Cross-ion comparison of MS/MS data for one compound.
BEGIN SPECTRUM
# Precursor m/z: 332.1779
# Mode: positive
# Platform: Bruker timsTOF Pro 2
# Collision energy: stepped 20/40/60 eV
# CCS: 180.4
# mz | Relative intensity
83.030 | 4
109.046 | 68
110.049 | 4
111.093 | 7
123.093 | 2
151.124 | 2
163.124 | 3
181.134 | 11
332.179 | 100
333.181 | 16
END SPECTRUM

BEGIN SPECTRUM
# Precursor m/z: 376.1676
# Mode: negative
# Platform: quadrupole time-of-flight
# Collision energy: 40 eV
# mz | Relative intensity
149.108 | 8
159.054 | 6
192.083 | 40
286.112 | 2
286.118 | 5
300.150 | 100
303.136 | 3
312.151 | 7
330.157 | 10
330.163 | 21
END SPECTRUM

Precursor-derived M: 331.1706 from 332.1779 as [M+H]+; 331.1694 from 376.1676 as [M+HCOO]-.
Q: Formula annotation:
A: C18H22FN3O2
Q: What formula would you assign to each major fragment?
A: from the [M+HCOO]- precursor, 330.163 C18H21FN3O2-; 312.151 C18H19FN3O-; 300.150 C17H19FN3O-; 192.083 C11H11FNO-; 149.108 C9H13N2-
Q: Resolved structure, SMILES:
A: Cc1nn(C)c(C)c1C1OCCC1C(=O)NCc1ccc(F)cc1
